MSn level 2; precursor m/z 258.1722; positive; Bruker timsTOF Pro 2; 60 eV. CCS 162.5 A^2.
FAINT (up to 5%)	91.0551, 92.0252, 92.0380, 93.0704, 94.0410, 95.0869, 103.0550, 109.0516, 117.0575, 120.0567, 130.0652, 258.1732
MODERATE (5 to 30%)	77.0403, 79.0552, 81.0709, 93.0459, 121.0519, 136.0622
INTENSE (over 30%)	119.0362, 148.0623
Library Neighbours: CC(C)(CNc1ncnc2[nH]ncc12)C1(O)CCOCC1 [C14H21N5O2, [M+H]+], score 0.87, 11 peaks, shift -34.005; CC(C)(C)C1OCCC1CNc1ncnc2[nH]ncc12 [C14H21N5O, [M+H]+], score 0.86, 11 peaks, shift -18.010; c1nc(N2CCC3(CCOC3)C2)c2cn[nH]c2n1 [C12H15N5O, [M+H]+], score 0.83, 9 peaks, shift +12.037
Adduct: [M+H]+
Neutral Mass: 257.1640
Formula: C14H19N5
Fragments: 148.0623 C6H6N5+; 121.0519 C5H5N4+; 119.0362 C5H3N4+
Smiles: c1nc(N2CCC3(CCCCC3)C2)c2cn[nH]c2n1
Name: 2-{1H-pyrazolo[3,4-d]pyrimidin-4-yl}-2-azaspiro[4.5]decane
